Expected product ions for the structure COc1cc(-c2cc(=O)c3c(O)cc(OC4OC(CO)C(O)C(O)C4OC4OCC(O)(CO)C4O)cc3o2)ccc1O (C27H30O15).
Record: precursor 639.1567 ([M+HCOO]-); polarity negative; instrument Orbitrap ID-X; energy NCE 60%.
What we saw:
{"x": [299.0555, 284.0320, 283.0241, 285.0399, 298.0477, 297.0399, 255.0292], "RelativeIntensity": [100, 91, 8, 5, 5, 5, 4], "label": ["C16H11O6-", "C15H8O6-", "C15H7O6-", "C15H9O6-", "C16H10O6-", "C16H9O6-", "C14H7O5-"]}
